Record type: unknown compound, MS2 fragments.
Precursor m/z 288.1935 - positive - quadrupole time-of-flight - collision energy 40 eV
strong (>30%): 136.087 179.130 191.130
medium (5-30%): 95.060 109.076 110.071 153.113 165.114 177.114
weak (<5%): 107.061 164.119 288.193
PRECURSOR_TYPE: [M+H]+. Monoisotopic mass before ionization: 287.1858. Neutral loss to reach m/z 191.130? C4H7N3. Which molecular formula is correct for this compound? C14H21N7. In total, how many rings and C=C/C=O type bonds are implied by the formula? 8. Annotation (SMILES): CCc1nnc2n1CCN(c1nc(C)cc(N(C)C)n1)C2. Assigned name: 2-{3-ethyl-5H,6H,7H,8H-[1,2,4]triazolo[4,3-a]pyrazin-7-yl}-N,N,6-trimethylpyrimidin-4-amine.
